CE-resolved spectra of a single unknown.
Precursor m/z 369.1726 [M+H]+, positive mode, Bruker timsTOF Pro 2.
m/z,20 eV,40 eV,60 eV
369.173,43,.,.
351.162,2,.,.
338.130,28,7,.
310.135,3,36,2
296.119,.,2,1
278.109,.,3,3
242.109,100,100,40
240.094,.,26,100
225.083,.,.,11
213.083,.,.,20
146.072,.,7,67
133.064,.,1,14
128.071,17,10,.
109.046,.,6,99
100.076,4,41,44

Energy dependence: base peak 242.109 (C14H13FN3+) at low CE -> 240.094 (C14H11FN3+) at high CE.
fragments: 338.130 C19H17FN3O2+; 310.135 C18H17FN3O+; 242.109 C14H13FN3+; 240.094 C14H11FN3+; 225.083 C14H10FN2+; 128.071 C6H10NO2+; 109.046 C7H6F+; 100.076 C5H10NO+
formula: C20H21FN4O2
smiles: CNC(=O)CCCC(=O)Nc1ccc2[nH]c(Cc3ccc(F)cc3)nc2c1
